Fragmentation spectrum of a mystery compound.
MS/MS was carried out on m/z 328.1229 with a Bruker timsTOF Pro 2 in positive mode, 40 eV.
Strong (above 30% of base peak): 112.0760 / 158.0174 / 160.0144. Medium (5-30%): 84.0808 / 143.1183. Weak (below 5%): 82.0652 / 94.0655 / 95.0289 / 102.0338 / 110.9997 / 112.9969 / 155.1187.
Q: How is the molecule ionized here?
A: [M+H]+
Q: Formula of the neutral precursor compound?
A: C15H19ClFN3O2
Q: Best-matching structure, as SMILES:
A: CNC(=O)C1CCN(C(=O)CNc2c(F)cccc2Cl)CC1
Q: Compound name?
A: 1-{2-[(2-chloro-6-fluorophenyl)amino]acetyl}-N-methylpiperidine-4-carboxamide
